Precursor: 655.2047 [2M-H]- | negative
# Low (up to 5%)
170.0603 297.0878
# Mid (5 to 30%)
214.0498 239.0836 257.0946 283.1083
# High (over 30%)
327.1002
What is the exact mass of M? 328.1059
What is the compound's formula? C17H16N2O5
Formula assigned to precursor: C34H31N4O10-
Compound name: 4-[4-(pyridin-3-yloxy)benzoyl]morpholine-2-carboxylic acid
Identify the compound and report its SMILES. O=C(O)C1CN(C(=O)c2ccc(Oc3cccnc3)cc2)CCO1
Instrument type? Bruker timsTOF Pro 2
CE: 60 eV
Collision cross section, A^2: 243.1
